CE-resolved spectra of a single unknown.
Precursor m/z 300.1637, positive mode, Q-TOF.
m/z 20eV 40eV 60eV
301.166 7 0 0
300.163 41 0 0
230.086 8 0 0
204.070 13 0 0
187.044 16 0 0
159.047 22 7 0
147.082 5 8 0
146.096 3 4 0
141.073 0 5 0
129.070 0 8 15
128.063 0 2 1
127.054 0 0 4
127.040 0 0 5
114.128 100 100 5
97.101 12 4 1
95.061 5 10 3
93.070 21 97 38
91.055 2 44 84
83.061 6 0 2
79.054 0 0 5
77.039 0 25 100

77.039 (C6H5+) becomes the base peak at high energy, while 114.128 (C7H16N+) holds that role at low energy.
ADDUCT	[M+H-H2O]+
FRAGMENTS	204.070 C8H14NO3S+, 187.044 C8H11O3S+, 159.047 C7H11O2S+, 114.128 C7H16N+, 97.101 C7H13+, 93.070 C7H9+, 91.055 C7H7+, 77.039 C6H5+
FORMULA	C15H27NO4S
SMILES	CC(C)C(NC(=O)C1CC12CCS(=O)(=O)CC2)C(C)(C)O
